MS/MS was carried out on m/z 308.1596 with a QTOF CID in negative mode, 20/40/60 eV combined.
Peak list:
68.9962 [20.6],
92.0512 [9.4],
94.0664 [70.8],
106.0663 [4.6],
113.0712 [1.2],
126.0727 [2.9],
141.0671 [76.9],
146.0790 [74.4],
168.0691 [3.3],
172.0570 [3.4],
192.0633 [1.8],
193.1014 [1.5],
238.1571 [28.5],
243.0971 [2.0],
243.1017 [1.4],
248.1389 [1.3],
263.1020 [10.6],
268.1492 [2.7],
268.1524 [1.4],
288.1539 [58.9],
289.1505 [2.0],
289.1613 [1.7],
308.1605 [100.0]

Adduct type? [M-H]-. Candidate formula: C13H22F3N3O2. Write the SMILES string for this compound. CC(NC(=O)NC(C1CCCC1)C(F)(F)F)C(=O)N(C)C. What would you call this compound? (2S)-2-{[(1-cyclopentyl-2,2,2-trifluoroethyl)carbamoyl]amino}-N,N-dimethylpropanamide.
